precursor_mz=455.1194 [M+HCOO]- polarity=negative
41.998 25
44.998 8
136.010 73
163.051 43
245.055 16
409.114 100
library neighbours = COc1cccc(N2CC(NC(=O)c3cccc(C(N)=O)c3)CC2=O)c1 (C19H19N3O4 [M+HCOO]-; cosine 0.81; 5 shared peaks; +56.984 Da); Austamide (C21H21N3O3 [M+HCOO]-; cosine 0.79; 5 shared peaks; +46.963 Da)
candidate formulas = C21H19FN4O2S (-0.2 ppm), C14H22ClF2N6O2P (+3.3 ppm), C10H22ClF3N8O2S (-3.7 ppm); 100 CHNOPSFCl formulas within 5 ppm
formula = C21H19FN4O2S
neutral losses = CH2O2 (formic acid from the adduct) to 409.114
smiles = Cc1nn(Cc2ccc(F)cc2)c2sc(C(=O)NCCc3ccc(=O)[nH]c3)cc12
instrument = Orbitrap ID-X
collision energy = NCE 15/20/60 merged
